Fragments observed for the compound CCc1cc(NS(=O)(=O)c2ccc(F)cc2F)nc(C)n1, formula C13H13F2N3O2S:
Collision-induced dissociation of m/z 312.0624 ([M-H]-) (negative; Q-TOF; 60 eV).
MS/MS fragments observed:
dominant, > 30 %	120.0574	136.0880	172.0447	173.0521	185.0527
intermediate, 5–30 %	65.0153	93.0160	95.0633	129.0146	133.0331	148.0434	149.0518	159.0351	161.0507	165.0451	187.0676
CCS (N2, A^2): 167.1
